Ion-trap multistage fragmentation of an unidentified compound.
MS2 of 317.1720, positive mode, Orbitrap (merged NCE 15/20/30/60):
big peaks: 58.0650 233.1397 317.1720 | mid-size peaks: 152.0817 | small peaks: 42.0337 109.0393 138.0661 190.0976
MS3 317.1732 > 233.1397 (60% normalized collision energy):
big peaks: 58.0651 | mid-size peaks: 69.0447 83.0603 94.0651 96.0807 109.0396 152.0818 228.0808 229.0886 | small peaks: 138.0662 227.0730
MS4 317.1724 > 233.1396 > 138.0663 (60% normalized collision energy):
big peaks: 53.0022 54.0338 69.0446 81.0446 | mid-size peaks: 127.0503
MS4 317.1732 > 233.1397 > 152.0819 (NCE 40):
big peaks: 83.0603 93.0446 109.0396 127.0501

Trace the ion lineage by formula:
C15H21N6O2+ -(C3H4N2O)-> C12H17N4O+ -(C6H9N)-> C6H8N3O+
C15H21N6O2+ -(C3H4N2O)-> C12H17N4O+ -(C5H7N)-> C7H10N3O+
Q: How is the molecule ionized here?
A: [M+H]+
Q: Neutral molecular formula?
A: C15H20N6O2
Q: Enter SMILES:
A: COc1ccnc(N2CC3CN(Cc4nc(C)no4)CC3C2)n1
